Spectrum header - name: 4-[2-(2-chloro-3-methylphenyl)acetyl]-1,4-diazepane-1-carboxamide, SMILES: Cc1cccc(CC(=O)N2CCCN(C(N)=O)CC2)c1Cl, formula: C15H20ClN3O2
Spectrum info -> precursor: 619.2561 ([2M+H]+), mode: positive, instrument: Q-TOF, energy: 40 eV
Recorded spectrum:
101.1077 = 34 C5H13N2+
127.0870 = 80 C6H11N2O+
139.0320 = 5 C8H8Cl+
144.1131 = 19 C6H14N3O+
267.1262 = 41 C14H20ClN2O+
293.1058 = 33 C15H18ClN2O2+
310.1322 = 100 C15H21ClN3O2+
CCS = 230.8
